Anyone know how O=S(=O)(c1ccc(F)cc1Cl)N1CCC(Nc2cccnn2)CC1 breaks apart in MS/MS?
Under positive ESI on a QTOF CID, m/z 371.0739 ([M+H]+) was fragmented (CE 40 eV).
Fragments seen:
major (>30%): [192.953 [C6H3ClFO2S+]]
moderate (5-30%): [96.056 128.991 [C6H3ClF+] 144.986 156.997 221.979 [C7H6ClFNO2S+] 276.026 [C11H12ClFNO2S+]]
minor (<5%): [82.066 [C5H8N+] 371.074 [C15H17ClFN4O2S+]]
CCS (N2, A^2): 176.5
